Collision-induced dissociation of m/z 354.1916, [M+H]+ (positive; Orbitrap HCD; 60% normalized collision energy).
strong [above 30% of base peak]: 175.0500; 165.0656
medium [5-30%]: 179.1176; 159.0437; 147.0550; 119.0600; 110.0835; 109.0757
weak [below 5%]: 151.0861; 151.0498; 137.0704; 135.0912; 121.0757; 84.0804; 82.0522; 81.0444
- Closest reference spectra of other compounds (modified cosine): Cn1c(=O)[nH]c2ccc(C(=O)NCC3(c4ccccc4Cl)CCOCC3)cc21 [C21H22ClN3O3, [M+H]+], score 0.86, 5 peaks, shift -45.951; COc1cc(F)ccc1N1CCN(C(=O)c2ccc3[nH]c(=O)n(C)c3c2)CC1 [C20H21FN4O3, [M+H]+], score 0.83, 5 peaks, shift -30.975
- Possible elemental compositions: C19H31NOS2 (-1.1 ppm), C19H23N5O2 (-2.4 ppm), C10H25FN9O2P (-2.7 ppm); 17 CHNOPSFCl formulas within 5 ppm
- Top-ranked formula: C19H23N5O2
- Note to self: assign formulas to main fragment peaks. 175.0500 C9H7N2O2+; 147.0550 C8H7N2O+; 135.0912 C8H11N2+; 121.0757 C7H9N2+; 119.0600 C7H7N2+; 110.0835 C6H10N2+; 109.0757 C6H9N2+; 81.0444 C4H5N2+
- Inferred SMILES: CCn1cc(C2CCN(C(=O)c3ccc4[nH]c(=O)n(C)c4c3)CC2)cn1
